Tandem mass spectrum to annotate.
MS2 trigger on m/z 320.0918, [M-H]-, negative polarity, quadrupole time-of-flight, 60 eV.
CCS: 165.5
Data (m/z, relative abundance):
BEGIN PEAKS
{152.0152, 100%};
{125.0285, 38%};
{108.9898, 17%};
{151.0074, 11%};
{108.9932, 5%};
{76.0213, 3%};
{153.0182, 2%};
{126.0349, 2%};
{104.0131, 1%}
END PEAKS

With [M-H]- as the ion type, we get M = 320.0918 + 1.0073 = 321.0991.
Accurate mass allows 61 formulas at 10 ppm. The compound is C14H15F4NO3 (+0.8 ppm, 6 rings plus double bonds).
Main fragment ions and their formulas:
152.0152 C7H3FNO2-, loss of C7H11F3O
151.0074 C7H2FNO2-, loss of C7H12F3O
125.0285 C6H4FNO-, loss of C8H10F3O2
108.9898 C3F3O-, loss of C11H14FNO2
Formula C14H15F4NO3 - structure O=C(CC(F)(F)F)Nc1cc(F)ccc1OCC1CCCO1.
